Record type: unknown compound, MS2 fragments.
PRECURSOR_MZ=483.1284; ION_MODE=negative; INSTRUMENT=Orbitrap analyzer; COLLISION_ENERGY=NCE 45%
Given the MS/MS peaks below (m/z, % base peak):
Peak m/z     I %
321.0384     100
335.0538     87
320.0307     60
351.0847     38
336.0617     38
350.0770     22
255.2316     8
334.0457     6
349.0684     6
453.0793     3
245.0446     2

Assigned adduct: [M-H]-. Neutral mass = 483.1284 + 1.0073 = 484.1357 Da.
A 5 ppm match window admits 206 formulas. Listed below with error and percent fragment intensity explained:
C26H25FO6S +0.2 ppm, 98%
C24H19F3N4O4 -0.3 ppm, 98%
C24H27F3O3S2 +0.6 ppm, 96%
C22H22ClFN8S -0.8 ppm, 98%
C25H24O10 -2.6 ppm, 98%
Candidate C25H24O10 preferred (-2.6 ppm, RDBE 14); candidates such as C26H25FO6S achieve the same coverage only with more heteroatom kinds.
Fragments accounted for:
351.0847 C20H15O6-, loss of an anhydropentose (C5H8O4)
350.0770 C20H14O6-, loss of C5H9O4
349.0684 C20H13O6-, loss of C5H10O4
336.0617 C19H12O6-, loss of C6H11O4
335.0538 C19H11O6-, loss of C6H12O4
334.0457 C19H10O6-, loss of C6H13O4
321.0384 C18H9O6-, loss of C7H14O4
Correct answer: COc1c(-c2ccc(O)cc2)cc(OC)c2c1oc1cc(O)c(OC3OC(CO)C(O)C3O)cc12 with formula C25H24O10
